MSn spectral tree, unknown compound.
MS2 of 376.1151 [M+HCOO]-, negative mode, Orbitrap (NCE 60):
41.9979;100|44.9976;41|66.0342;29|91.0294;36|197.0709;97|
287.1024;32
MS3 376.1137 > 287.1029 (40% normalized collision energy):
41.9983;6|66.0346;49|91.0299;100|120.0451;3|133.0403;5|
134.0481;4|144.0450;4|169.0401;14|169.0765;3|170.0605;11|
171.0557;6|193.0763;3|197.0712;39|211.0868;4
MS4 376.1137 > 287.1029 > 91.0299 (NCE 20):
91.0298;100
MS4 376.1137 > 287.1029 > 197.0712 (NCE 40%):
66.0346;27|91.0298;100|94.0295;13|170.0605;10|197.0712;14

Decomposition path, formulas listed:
C17H18N3O7- -(C2H3NO3)-> C15H15N2O4- -(C10H12O4)-> C5H3N2-
formula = C16H17N3O5
class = Nucleosides, nucleotides, and analogues > Pyrimidine nucleosides > Pyrimidine 2-deoxyribonucleosides
smiles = n1(C2CC(O)C(CO)O2)ccc(NC(=O)c2ccccc2)nc1=O
name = N4-Benzoyl-2'-deoxycytidine
